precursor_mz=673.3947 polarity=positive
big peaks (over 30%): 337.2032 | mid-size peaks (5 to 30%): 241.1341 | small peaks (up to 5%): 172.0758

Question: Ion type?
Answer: [2M+H]+
Question: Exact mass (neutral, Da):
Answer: 336.1950
Question: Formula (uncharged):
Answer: C20H24N4O
Question: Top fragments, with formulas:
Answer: 337.2032 C20H25N4O+; 241.1341 C15H17N2O+
Question: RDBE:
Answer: 11
Question: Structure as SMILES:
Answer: Cc1cc(C)c2cc(C(=O)N3CCCC3c3cn(C)nc3C)[nH]c2c1
Question: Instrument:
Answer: Bruker timsTOF Pro 2
Question: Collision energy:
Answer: 20 eV
Question: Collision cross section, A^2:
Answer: 250.4
